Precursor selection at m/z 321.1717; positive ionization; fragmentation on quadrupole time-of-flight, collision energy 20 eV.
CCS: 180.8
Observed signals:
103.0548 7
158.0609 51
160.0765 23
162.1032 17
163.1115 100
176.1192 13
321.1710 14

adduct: [M+H]+
neutral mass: 320.1637
precursor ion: C19H21N4O+
formula: C19H20N4O
smiles: CCc1ncc2c(n1)CN(Cc1ncc(-c3ccccc3)o1)CC2
